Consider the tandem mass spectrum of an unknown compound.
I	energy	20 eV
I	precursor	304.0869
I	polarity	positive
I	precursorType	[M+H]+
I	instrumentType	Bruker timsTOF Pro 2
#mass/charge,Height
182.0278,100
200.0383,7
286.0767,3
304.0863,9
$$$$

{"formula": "C13H13N5O2S", "smiles": "Cn1cc(C#N)c(NC(=O)c2csc(C3CCCO3)n2)n1"}
